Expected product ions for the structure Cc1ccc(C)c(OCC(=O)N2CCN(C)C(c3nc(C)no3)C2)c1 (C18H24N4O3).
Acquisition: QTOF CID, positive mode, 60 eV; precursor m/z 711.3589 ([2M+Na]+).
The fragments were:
**DOMINANT, 30-100%** 283.143 [C15H20N2NaO2+]
**INTERMEDIATE, 5-30%** 153.113 [C7H13N4+]	163.084 [C7H12N2NaO+]	261.161
**MINOR, 0-5%** 185.155
CCS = 265.3
